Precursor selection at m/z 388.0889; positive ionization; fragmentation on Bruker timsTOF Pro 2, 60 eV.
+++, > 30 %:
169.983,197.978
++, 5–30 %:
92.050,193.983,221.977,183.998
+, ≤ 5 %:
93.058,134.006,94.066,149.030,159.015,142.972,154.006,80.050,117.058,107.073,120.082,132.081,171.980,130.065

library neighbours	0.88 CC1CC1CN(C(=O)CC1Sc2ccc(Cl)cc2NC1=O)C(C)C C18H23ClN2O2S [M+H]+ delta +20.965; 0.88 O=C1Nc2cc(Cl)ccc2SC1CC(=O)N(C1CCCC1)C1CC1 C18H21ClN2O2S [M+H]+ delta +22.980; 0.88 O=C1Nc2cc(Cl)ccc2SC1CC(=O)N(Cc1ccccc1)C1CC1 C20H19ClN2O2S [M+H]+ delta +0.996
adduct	[M+H]+
formula	C19H18ClN3O2S
fragments	197.978 C8H5ClNOS+; 169.983 C7H5ClNS+; 92.050 C6H6N+
smiles	O=C1Nc2cc(Cl)ccc2SC1CC(=O)N(Cc1cccnc1)C1CC1
